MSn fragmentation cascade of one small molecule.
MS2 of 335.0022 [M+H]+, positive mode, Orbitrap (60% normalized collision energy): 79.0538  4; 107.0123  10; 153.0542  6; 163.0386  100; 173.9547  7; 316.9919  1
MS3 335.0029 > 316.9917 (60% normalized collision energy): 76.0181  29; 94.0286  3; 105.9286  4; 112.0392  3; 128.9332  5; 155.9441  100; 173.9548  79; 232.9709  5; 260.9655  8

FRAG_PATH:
C14H12BrN2O3+ -(H2O)-> C14H10BrN2O2+
Question: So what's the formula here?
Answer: C14H11BrN2O3
Question: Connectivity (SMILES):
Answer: O=C(Nc1ccc(Br)cn1)c1ccc2c(c1)OCCO2
